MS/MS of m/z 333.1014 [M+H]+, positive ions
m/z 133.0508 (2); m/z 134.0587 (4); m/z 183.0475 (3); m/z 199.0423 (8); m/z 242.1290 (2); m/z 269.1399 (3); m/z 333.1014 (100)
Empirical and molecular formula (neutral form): C15H16N4O3S. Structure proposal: CCOc1ccc(S(=O)(=O)Nc2cnc3ccnn3c2)cc1C. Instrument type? Orbitrap ID-X. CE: NCE 20.
